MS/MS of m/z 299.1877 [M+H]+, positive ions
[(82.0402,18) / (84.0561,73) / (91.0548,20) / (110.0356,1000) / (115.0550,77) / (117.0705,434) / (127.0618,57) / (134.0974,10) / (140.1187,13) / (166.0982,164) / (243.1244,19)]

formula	C17H22N4O
diagnostic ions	91.0548 = benzyl/tropylium
smiles	CC(C)Cn1cc(NC(=O)NC2Cc3ccccc3C2)cn1
name	1-(2,3-dihydro-1H-inden-2-yl)-3-[1-(2-methylpropyl)-1H-pyrazol-4-yl]urea
instrument	Bruker timsTOF Pro 2
collision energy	40 eV
ccs	180.1
